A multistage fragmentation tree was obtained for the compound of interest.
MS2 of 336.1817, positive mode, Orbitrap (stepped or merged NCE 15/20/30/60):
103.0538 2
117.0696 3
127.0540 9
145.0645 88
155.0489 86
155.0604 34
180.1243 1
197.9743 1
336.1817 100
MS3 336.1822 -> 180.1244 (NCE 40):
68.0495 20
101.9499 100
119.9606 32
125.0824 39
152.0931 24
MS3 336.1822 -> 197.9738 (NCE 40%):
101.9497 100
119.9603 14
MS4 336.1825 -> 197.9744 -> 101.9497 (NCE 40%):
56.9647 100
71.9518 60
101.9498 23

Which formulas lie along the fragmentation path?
C19H22N5O+ -(C11H8O)-> C8H14N5+
1. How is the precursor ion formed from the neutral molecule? [M+H]+
2. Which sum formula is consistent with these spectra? C19H21N5O
3. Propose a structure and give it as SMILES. Cc1nnc(N2CCN(C(=O)c3cccc4ccccc34)CC2)n1C
